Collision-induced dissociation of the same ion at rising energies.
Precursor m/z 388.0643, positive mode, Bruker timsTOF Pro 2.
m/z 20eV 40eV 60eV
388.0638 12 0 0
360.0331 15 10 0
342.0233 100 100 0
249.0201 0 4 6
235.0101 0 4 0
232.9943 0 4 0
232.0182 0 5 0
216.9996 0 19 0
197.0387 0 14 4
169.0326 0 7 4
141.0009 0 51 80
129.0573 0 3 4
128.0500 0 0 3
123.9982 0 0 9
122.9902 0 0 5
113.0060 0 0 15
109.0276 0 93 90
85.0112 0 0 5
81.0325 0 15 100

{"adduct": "[M+H]+", "fragments": "360.0331 C12H14N3O6S2+; 342.0233 C12H12N3O5S2+; 216.9996 C8H9O3S2+; 141.0009 C6H5O2S+; 113.0060 C5H5OS+", "formula": "C14H17N3O6S2", "smiles": "CCOC(=O)c1cc(NS(=O)(=O)c2ccc(S(=O)(=O)CC)cc2)[nH]n1", "name": "ethyl 5-[4-(ethanesulfonyl)benzenesulfonamido]-1H-pyrazole-3-carboxylate"}
